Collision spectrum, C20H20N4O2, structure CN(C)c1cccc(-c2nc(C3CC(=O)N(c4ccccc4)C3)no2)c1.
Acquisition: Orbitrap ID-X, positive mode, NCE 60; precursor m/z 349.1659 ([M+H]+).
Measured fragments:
strong (>30%): 120.081 [C8H10N+] 106.065 [C7H8N+]
medium (5-30%): 160.076 [C10H10NO+] 79.054 [C6H7+] 148.076 [C9H10NO+] 42.034 [C2H4N+] 132.081 [C9H10N+] 138.091
